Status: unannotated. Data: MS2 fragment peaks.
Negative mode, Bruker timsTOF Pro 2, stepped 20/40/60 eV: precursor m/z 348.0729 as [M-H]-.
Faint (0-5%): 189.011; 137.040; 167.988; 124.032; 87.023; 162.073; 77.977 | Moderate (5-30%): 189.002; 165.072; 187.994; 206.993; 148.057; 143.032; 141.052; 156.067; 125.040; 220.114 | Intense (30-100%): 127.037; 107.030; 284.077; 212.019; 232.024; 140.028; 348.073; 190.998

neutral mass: 349.0796
precursor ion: C14H16F2NO5S-
fragments: 284.077 C13H15FNO3S-, 212.019 C9H7FNO2S-, 190.998 C7H5F2O2S-, 127.037 C7H5F2-, 107.030 C7H4F-
formula: C14H17F2NO5S
smiles: Cc1cc(F)c(S(=O)(=O)N2CC(C)(C)OCC2C(=O)O)cc1F
